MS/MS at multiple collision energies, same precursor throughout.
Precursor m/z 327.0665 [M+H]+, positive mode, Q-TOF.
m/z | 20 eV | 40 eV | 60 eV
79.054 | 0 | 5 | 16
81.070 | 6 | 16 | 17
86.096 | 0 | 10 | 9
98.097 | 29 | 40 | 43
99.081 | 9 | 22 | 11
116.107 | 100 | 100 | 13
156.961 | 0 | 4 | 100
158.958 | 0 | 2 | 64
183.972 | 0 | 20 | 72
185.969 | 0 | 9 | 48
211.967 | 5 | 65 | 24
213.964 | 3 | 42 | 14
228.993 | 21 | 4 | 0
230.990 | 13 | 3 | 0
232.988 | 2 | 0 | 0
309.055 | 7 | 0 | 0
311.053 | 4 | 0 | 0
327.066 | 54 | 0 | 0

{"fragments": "228.993 C9H7Cl2N2O+, 211.967 C9H4Cl2NO+, 183.972 C8H4Cl2N+, 116.107 C6H14NO+, 99.081 C6H11O+, 98.097 C6H12N+, 86.096 C5H12N+, 81.070 C6H9+", "formula": "C15H16Cl2N2O2", "smiles": "CC1(C)OCCC1NC(=O)c1[nH]c2ccc(Cl)cc2c1Cl"}
